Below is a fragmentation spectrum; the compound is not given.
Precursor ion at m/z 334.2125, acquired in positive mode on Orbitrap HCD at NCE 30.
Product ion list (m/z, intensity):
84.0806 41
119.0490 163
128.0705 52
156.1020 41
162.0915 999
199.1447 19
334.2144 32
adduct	[M+H]+
formula	C18H27N3O3
smiles	CCOC(=O)N1CCC(NCCNC(=O)c2ccccc2C)CC1
